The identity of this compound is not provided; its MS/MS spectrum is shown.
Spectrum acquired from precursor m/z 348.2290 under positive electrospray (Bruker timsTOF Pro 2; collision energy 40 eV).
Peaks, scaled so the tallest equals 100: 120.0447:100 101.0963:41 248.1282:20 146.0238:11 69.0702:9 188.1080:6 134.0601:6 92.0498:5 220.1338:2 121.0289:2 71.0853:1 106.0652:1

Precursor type [M+H]+; M(neutral) = 348.2290 - 1.0073 = 347.2217 Da.
At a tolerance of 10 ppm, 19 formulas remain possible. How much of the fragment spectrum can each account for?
C12H29N9OS +0.4 ppm, 45%
C19H29N3O3 +2.4 ppm, 100%
C14H30ClN7O +4.9 ppm, 42%
C12H26FN9O2 +6.8 ppm, 39%
C24H29NO -9.2 ppm, 83%
Note: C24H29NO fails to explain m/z 248.1282, but C19H29N3O3 accounts for it as C14H18NO3+.
C19H29N3O3 (+2.4 ppm, RDBE 7) gives the best fit to the product ions.
Annotated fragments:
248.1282 C14H18NO3+, loss of C5H12N2
146.0238 C8H4NO2+, loss of C11H26N2O
120.0447 C7H6NO+, loss of C12H24N2O2
101.0963 C6H13O+, loss of C13H17N3O2
69.0702 C5H9+, loss of C14H21N3O3
Which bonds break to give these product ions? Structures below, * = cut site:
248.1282 *C(=O)c1ccc(NC(=O)C(OC)C(C)CC)cc1
146.0238 *C(=O)Nc1ccc(C(*)=O)cc1
101.0963 *C(OC)C(C)CC
69.0702 *C(*)C(C)CC
Conclusion: 2-methoxy-3-methyl-N-[4-(4-methylpiperazine-1-carbonyl)phenyl]pentanamide, C19H29N3O3, CCC(C)C(OC)C(=O)Nc1ccc(C(=O)N2CCN(C)CC2)cc1.
